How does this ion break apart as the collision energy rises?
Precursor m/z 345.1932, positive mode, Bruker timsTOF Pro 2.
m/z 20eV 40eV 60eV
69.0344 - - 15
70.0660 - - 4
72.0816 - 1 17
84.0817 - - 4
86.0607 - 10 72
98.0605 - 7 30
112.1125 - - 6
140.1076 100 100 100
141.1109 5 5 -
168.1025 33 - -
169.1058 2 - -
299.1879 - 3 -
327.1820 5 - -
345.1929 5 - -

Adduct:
[M+H]+
Give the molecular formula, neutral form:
C18H24N4O3
Which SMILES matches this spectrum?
c1cc(C)oc1-c1n[nH]c(NC(=O)C(C(C)C)N2CCCC2=O)c1C
